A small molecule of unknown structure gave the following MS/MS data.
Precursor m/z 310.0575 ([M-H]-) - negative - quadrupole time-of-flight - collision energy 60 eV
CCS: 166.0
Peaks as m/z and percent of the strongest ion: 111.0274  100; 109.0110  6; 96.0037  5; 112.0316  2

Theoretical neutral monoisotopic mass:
311.0650
Can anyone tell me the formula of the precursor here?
C14H16NO3S2-
Annotate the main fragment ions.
111.0274 C6H7S-; 109.0110 C6H5S-; 96.0037 C5H4S-
Assignment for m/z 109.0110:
C6H5S-
The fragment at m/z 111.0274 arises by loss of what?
C8H9NO3S
Formula:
C14H17NO3S2
Index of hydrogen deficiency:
7
What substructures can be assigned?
alcohol, sulfonamide, benzene ring, thiophene
Putative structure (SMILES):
Cc1cc(S(=O)(=O)NC(CO)c2ccccc2)c(C)s1
